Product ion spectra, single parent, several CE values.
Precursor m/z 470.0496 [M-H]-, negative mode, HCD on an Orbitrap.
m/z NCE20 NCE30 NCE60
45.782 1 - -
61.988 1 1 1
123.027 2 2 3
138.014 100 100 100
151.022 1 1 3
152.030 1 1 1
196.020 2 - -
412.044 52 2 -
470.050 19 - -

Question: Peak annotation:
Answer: 412.044 C19H14F4NOS2-; 138.014 C7H6OS-
Question: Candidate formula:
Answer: C21H17F4NO3S2
Question: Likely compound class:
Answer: Phenoxyacetic acid derivatives
Question: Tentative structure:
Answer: Cc1cc(SCc2sc(-c3ccc(C(F)(F)F)c(F)c3)nc2C)ccc1OCC(=O)O
